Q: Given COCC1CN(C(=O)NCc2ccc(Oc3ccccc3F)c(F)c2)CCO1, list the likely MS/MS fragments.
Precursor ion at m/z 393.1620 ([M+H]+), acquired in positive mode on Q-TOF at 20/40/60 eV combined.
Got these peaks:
30-100% | 219.0621 / 132.1021
5-30% | 393.1624 / 191.0669 / 171.0603 / 170.0530 / 158.0813 / 100.0761 / 74.0605
0-5% | 361.1367 / 151.0548 / 125.0401 / 102.0552 / 95.0296
Ion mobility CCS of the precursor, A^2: 192.1
